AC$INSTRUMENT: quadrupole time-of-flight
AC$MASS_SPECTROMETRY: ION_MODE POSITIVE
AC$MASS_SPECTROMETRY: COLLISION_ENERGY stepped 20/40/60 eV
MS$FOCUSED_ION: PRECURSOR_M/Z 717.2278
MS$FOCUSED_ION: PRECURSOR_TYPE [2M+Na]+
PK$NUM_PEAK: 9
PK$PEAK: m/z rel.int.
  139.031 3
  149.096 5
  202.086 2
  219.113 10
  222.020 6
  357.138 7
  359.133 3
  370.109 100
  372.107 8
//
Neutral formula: C18H21NO4S. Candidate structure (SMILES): CCOc1ccc(C(C)NC(=O)c2ccccc2S(C)(=O)=O)cc1. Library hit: N-[1-(4-ethoxyphenyl)ethyl]-2-methanesulfonylbenzamide.
